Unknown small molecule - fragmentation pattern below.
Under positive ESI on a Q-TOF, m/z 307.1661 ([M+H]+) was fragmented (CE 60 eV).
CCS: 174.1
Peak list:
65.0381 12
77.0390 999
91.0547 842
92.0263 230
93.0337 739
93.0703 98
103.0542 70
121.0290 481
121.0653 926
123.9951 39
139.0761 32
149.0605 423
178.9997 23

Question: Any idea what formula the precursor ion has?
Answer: C16H23N2O4+
Question: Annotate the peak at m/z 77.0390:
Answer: C6H5+
Question: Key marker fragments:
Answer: 77.0390 = phenyl
Question: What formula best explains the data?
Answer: C16H22N2O4
Question: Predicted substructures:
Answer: amide, benzene ring, morpholine
Question: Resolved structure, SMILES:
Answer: CCOc1cccc(C(=O)N2CCOC(CNC(C)=O)C2)c1
Question: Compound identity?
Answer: N-{[4-(3-ethoxybenzoyl)morpholin-2-yl]methyl}acetamide
